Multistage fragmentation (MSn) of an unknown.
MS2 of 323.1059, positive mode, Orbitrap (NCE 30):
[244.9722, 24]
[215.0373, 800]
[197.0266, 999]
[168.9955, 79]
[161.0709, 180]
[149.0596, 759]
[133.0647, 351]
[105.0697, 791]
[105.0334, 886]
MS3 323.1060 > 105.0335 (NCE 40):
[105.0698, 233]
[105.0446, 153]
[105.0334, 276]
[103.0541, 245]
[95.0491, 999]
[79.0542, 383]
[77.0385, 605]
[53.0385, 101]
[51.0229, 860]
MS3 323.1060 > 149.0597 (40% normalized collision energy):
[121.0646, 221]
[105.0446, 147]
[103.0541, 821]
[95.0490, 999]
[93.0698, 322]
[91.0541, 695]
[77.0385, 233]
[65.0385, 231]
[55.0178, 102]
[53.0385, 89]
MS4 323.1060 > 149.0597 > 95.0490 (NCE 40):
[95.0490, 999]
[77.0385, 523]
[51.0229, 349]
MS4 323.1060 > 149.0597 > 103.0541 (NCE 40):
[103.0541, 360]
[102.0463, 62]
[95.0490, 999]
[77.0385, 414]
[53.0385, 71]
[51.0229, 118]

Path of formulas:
C15H19N2O4S+ -(C8H14N2O3S)-> C7H5O+
Question: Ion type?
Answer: [M+H]+
Question: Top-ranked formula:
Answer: C15H18N2O4S
Question: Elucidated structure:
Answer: CC(C)c1cc(NS(=O)(=O)c2cccc3c2OCCC3)no1
